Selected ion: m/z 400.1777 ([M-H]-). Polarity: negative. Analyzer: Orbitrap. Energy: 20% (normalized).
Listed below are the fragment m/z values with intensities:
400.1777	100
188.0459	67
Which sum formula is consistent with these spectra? C23H23N5O2
Peak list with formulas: 188.0459 C9H6N3O2-
SMILES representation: Cc1nc2cc[nH]n2c(=O)c1CC(=O)N(Cc1ccccc1)C(C)c1ccccn1
